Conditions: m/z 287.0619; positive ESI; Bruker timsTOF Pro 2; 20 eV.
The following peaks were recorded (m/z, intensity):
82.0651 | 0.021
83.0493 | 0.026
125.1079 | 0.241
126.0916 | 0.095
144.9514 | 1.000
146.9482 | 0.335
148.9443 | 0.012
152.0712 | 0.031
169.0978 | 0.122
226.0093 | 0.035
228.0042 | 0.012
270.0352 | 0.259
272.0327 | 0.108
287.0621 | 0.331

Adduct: [M+H]+
Name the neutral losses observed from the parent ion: H3N (ammonia) to 270.0352
Deduce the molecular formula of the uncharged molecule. C12H15ClN2O2S
Q: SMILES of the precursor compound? NC(=O)CC1CCN(C(=O)c2ccc(Cl)s2)CC1
